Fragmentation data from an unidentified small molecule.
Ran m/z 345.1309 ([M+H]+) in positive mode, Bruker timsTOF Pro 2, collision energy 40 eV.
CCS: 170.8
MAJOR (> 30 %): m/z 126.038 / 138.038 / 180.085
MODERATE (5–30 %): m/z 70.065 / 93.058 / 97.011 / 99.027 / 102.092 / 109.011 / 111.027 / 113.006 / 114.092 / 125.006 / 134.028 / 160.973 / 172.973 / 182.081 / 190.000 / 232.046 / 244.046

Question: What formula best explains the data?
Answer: C15H24N2O3S2
Question: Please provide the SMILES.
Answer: CC1CN(S(=O)(=O)c2ccc(CCNC(=O)C(C)(C)C)s2)C1
